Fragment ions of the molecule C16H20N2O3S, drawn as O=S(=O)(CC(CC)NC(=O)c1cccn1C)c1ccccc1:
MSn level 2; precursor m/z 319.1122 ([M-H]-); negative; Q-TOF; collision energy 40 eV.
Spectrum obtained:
Ion m/z  RelativeIntensity  Annotation
63.9626  7  O2S-
77.0392  14  C6H5-
78.9859  15  CH3O2S-
93.0350  9  C6H5O-
141.0010  100  C6H5O2S-
155.0159  29  C7H7O2S-
